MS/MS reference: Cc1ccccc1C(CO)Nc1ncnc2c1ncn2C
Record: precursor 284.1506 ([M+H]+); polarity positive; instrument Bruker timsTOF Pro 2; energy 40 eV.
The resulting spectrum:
91.0548 13 C7H7+
93.0707 6 C7H9+
105.0703 4 C8H9+
107.0863 2 C8H11+
108.0562 5
115.0547 21 C9H7+
117.0703 28 C9H9+
123.0670 4
133.0515 16 C6H5N4+
135.0807 4 C9H11O+
150.0782 100 C6H8N5+
Ion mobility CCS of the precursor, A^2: 165.0
